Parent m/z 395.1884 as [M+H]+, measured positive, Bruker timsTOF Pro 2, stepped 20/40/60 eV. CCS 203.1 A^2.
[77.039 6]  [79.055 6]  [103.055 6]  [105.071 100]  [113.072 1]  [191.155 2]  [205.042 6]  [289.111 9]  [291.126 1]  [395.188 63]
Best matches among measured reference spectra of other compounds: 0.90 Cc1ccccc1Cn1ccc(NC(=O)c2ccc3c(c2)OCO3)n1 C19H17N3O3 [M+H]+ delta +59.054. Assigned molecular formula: C22H23FN4O2. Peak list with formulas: 289.111 C14H14FN4O2+; 205.042 C10H6FN2O2+. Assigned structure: Cc1ccccc1CN1CCN(C(=O)c2nn(-c3ccc(F)cc3)cc2O)CC1.
